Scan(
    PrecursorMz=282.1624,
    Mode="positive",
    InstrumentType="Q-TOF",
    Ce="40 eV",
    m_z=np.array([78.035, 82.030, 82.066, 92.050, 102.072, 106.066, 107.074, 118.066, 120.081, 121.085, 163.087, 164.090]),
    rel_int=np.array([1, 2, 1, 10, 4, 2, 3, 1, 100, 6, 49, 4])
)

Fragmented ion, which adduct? [M+H]+. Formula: C14H20FN3O2. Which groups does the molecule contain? alcohol, urea, pyridine, pyrrolidine. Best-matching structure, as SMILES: CC(CNC(=O)N1CC(F)CC1CO)c1ccccn1.
